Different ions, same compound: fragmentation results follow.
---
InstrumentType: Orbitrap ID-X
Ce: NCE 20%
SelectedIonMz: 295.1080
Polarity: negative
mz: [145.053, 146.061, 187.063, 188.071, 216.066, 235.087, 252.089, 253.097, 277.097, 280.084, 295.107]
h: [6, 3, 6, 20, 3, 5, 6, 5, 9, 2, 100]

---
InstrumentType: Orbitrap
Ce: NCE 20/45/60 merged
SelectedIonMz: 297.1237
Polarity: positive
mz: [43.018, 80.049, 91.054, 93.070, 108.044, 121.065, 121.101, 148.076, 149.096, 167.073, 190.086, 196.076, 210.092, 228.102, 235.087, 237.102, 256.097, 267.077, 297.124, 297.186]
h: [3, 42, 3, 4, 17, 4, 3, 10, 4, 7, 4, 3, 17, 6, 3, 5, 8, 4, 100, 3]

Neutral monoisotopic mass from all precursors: 296.1153 from 295.1080 as [M-H]-; 296.1164 from 297.1237 as [M+H]+.
1. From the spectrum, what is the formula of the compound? C17H16N2O3
2. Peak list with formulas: from the [M-H]- precursor, 277.097 C17H13N2O2-; 252.089 C15H12N2O2-; 188.071 C11H10NO2-; 187.063 C11H9NO2-; 145.053 C9H7NO-
3. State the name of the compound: OXFBD04
4. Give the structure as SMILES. Cc1noc(C)c1-c1cc(O)cc(C(O)c2cccnc2)c1
